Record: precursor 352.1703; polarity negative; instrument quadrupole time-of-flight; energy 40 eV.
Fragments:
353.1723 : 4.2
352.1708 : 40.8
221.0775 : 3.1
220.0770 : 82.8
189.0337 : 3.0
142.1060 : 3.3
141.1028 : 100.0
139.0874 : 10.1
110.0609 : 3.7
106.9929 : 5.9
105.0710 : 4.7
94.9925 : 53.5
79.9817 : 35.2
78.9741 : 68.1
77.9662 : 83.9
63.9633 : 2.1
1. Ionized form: [M-H]-
2. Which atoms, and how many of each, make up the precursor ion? C17H26N3O3S-
3. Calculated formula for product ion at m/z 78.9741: HNO2S-
4. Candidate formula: C17H27N3O3S
5. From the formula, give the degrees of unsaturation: 6
6. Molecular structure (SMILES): c1(CC(C)N(C)C(=O)C2CCN(S(N)(=O)=O)CC2)ccccc1C
